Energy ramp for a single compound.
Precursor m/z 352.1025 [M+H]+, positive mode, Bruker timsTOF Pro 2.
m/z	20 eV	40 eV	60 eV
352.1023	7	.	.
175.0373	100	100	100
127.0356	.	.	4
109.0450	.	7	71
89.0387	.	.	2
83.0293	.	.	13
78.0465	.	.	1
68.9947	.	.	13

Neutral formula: C15H12F3N5O2
Elucidated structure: Cn1nnc2c(C(=O)NCc3ccc(OC(F)(F)F)cc3)ccnc21
Which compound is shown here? 3-methyl-N-{[4-(trifluoromethoxy)phenyl]methyl}-3H-[1,2,3]triazolo[4,5-b]pyridine-7-carboxamide
